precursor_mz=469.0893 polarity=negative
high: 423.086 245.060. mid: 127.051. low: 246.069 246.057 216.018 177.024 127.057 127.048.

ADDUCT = [M+HCOO]-
NEUTRAL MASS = 424.0927
CANDIDATE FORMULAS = C19H18F2N2O5S (+1.5 ppm), C21H15F2N4O2P (+2.4 ppm), C19H21FN2O4S2 (-3.7 ppm), C20H9FN10O (-8.0 ppm), C12H19Cl2FN10S (+8.3 ppm); 276 CHNOPSFCl formulas within 10 ppm
FORMULA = C19H21FN2O4S2
PRECURSOR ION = C20H22FN2O6S2-
SMILES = CCN(CC(=O)NC1CCS(=O)(=O)C1)C(=O)c1ccc(-c2ccc(F)cc2)s1
INSTRUMENT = Bruker timsTOF Pro 2
COLLISION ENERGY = 20 eV
CCS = 208.9
